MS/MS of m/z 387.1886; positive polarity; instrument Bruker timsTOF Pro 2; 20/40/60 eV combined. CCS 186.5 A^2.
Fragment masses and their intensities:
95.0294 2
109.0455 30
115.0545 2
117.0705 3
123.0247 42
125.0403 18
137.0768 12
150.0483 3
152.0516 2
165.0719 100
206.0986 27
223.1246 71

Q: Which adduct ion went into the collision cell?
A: [M+H]+
Q: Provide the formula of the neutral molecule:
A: C22H24F2N2O2
Q: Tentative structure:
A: O=C(c1ccccc1F)N1CCC(NC2CCCOc3cc(F)ccc32)CC1
Q: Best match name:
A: N-(8-fluoro-2,3,4,5-tetrahydro-1-benzoxepin-5-yl)-1-(2-fluorobenzoyl)piperidin-4-amine
